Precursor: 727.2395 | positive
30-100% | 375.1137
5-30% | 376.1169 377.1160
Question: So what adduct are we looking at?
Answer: [2M+Na]+
Question: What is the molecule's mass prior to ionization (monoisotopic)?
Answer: 352.1245
Question: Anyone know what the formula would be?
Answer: C20H20N2O2S
Question: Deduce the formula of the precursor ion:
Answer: C40H40N4NaO4S2+
Question: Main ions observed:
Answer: 375.1137 C20H20N2NaO2S+
Question: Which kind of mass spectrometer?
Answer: Bruker timsTOF Pro 2
Question: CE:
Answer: 40 eV
Question: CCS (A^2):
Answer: 261.4
